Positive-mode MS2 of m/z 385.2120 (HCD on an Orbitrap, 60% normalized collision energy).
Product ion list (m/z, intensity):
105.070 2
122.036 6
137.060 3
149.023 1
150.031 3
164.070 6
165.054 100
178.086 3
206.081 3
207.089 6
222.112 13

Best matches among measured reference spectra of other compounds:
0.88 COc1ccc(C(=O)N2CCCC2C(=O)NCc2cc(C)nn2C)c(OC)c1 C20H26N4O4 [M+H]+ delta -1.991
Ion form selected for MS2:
[M+H]+
Based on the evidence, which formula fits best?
C22H28N2O4
Product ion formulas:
222.112 C12H16NO3+, 165.054 C9H9O3+, 164.070 C9H10NO2+
Structural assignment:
COc1cccc(C(=O)NCCCN2CCOC(c3ccccc3)C2)c1OC
